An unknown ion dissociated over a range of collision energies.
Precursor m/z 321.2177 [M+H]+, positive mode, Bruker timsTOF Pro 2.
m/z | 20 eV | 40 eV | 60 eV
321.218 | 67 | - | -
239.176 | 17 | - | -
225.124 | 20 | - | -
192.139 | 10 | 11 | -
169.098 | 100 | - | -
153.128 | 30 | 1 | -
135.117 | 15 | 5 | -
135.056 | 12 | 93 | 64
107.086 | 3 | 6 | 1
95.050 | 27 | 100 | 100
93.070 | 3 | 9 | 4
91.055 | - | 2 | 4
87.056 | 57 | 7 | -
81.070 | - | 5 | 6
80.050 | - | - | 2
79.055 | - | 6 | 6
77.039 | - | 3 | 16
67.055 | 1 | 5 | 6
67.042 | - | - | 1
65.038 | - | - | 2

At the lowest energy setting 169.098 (C8H13N2O2+) is the base peak; at the highest, 95.050 (C6H7O+) is.
Question: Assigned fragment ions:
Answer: 239.176 C13H23N2O2+, 225.124 C11H17N2O3+, 192.139 C12H18NO+, 169.098 C8H13N2O2+, 153.128 C10H17O+, 135.117 C10H15+, 135.056 C7H7N2O+, 95.050 C6H7O+
Question: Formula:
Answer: C18H28N2O3
Question: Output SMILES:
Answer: Cc1ccc(CN(C)C(=O)NC2CCOC3(CCCCC3)C2)o1
